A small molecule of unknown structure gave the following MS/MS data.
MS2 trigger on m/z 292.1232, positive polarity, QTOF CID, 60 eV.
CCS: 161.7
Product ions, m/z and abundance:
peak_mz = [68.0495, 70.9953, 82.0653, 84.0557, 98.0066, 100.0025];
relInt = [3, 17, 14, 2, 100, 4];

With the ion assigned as [M+H]+, the free molecule has mass 292.1232 - 1.0073 = 291.1159.
Of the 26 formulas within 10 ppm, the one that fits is C13H17N5OS (+1.9 ppm, RDBE 8).
Proposed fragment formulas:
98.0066 C4H4NS+, loss of C9H14N4O
82.0653 C5H8N+, loss of C8H10N4OS
Substructures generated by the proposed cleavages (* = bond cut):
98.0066 *Cc1cncs1
82.0653 *CN1CCC(*)C1
Solution: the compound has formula C13H17N5OS and SMILES CC(=O)Nc1ccn(C2CCN(Cc3cncs3)C2)n1.
